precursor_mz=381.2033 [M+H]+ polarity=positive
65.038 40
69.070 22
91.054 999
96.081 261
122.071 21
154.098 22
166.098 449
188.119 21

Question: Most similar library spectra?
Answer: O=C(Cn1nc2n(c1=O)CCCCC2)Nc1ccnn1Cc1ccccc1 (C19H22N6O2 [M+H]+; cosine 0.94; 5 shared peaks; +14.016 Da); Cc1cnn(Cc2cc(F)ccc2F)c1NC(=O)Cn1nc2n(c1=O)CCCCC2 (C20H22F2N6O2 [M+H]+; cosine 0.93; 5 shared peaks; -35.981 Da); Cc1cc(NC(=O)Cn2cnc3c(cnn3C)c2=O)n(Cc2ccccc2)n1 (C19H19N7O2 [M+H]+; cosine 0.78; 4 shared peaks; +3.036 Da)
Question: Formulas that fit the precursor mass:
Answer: C20H24N6O2 (-0.1 ppm), C22H27F3O2 (-0.8 ppm), C17H33O7P (-1.0 ppm), C17H25FN6O3 (-3.1 ppm), C9H27ClF2N10O2 (-3.9 ppm); 32 CHNOPSFCl formulas within 5 ppm
Question: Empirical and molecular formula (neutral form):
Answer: C20H24N6O2
Question: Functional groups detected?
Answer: amide; benzene ring; pyrazole
Question: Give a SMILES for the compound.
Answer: Cc1cc(NC(=O)Cn2nc3n(c2=O)CCCCC3)n(Cc2ccccc2)n1
Question: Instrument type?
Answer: Orbitrap ID-X
Question: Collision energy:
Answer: NCE 60
